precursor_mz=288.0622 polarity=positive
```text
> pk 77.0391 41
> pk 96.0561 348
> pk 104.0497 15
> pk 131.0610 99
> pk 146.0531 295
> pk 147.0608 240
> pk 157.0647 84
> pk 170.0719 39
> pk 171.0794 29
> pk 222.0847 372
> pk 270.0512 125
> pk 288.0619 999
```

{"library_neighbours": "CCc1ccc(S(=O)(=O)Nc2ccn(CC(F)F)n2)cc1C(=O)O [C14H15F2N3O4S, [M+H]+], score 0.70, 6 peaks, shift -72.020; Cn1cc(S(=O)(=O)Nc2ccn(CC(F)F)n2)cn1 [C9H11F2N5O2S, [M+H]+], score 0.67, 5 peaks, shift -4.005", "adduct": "[M+H]+", "formula": "C11H11F2N3O2S", "rdbe": "7", "smiles": "O=S(=O)(Nc1ccn(CC(F)F)n1)c1ccccc1", "instrument": "Bruker timsTOF Pro 2", "collision_energy": "20/40/60 eV combined", "ccs": "157.8"}
